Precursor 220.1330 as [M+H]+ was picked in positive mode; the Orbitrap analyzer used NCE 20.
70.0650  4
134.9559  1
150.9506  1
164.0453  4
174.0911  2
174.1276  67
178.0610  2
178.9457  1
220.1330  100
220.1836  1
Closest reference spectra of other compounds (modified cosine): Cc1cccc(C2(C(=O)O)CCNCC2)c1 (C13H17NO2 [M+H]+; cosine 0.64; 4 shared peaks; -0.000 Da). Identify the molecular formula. C13H17NO2. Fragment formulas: 174.1276 C12H16N+, 70.0650 C4H8N+. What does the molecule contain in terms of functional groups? carboxylic acid, tertiary amine, benzene ring, piperidine. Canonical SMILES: CN1CCC(c2ccccc2)CC1C(=O)O.
